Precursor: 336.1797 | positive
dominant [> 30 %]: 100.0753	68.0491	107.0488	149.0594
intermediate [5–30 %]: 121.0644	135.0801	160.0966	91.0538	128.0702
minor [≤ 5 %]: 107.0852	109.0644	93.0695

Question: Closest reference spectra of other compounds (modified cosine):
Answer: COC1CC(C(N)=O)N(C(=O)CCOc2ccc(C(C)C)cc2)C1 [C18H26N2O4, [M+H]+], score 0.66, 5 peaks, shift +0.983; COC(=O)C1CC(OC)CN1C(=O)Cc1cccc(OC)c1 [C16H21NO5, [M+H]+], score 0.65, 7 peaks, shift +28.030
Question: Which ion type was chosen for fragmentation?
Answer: [M+H]+
Question: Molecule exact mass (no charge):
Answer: 335.1733
Question: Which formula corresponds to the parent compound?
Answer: C18H25NO5
Question: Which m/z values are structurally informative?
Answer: 91.0538 = benzyl/tropylium
Question: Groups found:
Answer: ester; amide; methoxy; benzene ring; pyrrolidine
Question: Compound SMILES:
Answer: c1cccc(OCC)c1CCC(=O)N1CC(OC)CC1C(=O)OC
Question: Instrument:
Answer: Orbitrap ID-X
Question: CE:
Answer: 60% (normalized)
